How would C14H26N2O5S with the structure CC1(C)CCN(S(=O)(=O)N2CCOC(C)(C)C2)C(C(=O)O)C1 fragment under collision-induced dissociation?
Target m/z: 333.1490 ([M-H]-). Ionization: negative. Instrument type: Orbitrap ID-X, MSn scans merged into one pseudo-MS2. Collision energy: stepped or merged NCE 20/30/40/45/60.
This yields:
tall (30-100%):
63.962 [O2S-] 64.970 [HO2S-] 178.054 [C6H12NO3S-] 333.148 [C14H25N2O5S-]
short (0-5%):
92.038 114.092 [C6H12NO-]
